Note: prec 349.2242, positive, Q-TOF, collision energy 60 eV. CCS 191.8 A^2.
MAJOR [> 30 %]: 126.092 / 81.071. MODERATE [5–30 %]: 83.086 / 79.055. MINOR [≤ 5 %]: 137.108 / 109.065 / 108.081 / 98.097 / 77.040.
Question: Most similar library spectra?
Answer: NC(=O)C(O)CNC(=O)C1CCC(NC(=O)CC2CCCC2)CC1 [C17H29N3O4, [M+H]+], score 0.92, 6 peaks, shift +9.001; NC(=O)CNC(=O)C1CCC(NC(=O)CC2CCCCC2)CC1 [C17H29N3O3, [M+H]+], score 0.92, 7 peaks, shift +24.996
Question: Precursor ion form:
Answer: [M+H]+
Question: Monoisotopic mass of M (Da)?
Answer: 348.2161
Question: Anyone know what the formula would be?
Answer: C18H28N4O3
Question: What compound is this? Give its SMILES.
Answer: Cc1nc(CNC(=O)C2CCC(NC(=O)CC3CCCC3)CC2)no1
